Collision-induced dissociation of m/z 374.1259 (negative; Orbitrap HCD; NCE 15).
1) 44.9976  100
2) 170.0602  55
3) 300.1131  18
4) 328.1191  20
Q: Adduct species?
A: [M+HCOO]-
Q: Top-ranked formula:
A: C19H15N5O
Q: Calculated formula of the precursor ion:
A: C20H16N5O3-
Q: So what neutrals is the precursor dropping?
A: CH2O2 (formic acid from the adduct) to 328.1191
Q: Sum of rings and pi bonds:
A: 15
Q: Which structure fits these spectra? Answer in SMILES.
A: O=C(NCc1cn(-c2cccnc2)nn1)c1cccc2ccccc12
